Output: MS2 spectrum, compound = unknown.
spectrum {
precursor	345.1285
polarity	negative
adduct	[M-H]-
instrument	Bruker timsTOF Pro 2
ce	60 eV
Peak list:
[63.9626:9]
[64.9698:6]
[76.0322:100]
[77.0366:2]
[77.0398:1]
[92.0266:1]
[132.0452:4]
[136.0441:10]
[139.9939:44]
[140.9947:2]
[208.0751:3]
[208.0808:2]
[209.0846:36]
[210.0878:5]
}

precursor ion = C18H21N2O3S-
fragments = 209.0846 C14H11NO-, 139.9939 C6H4O2S-, 76.0322 C6H4-
formula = C18H22N2O3S
rdbe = 9
groups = amide; sulfonamide; benzene ring
smiles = CCN(CC)S(=O)(=O)c1ccc(C(=O)Nc2cccc(C)c2)cc1
